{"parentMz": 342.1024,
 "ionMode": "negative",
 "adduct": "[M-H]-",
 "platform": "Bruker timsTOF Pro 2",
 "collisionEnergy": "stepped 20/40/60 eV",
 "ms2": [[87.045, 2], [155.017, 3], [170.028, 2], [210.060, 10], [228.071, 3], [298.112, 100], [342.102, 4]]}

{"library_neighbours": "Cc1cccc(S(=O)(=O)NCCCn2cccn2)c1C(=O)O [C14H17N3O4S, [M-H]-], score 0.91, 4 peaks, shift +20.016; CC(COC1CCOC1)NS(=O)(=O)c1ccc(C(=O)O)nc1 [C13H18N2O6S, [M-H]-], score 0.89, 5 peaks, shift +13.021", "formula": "C15H21NO6S", "fragments": "298.112 C14H20NO4S-; 210.060 C10H12NO2S-", "neutral_losses": "CO2 (carbon dioxide) to 298.112", "rdbe": "6", "smiles": "Cc1cccc(S(=O)(=O)NC(C)COC2CCOC2)c1C(=O)O"}
